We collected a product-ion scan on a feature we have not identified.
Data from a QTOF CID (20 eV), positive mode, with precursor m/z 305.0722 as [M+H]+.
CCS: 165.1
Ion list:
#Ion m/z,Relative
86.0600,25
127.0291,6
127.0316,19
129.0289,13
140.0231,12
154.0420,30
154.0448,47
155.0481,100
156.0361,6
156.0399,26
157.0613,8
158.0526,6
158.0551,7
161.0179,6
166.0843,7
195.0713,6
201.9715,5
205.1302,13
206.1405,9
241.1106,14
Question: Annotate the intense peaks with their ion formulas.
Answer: 201.9715 C7H5ClNO2S+; 154.0420 C8H9ClN+; 127.0316 C7H8Cl+; 86.0600 C4H8NO+
Question: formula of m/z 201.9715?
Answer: C7H5ClNO2S+
Question: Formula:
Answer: C12H17ClN2O3S
Question: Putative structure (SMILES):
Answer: CCc1ccc(NS(=O)(=O)N2CCOCC2)cc1Cl
